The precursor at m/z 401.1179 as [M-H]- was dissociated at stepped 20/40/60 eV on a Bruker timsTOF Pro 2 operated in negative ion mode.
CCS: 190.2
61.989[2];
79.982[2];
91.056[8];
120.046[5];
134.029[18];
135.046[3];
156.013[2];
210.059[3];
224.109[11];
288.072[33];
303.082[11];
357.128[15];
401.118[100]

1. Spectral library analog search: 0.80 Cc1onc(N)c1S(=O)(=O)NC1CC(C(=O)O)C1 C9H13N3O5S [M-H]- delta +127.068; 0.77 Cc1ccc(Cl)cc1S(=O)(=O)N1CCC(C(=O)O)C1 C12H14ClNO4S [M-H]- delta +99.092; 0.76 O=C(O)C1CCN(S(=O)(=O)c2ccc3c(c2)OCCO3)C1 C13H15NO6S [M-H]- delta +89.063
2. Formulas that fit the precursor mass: C20H22N2O5S (+0.6 ppm), C14H23N6O4PS (+3.1 ppm), C19H27ClO5S (-4.0 ppm), C16H13F3N10 (-6.2 ppm), C15H20F2N6O3S (-8.4 ppm); 176 CHNOPSFCl formulas within 10 ppm
3. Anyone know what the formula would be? C20H22N2O5S
4. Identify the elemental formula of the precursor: C20H21N2O5S-
5. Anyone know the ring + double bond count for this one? 11
6. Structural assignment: O=C(O)c1ccc(CCNC(=O)c2cccc(S(=O)(=O)N3CCCC3)c2)cc1
7. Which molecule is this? 4-(2-{[3-(pyrrolidine-1-sulfonyl)phenyl]formamido}ethyl)benzoic acid
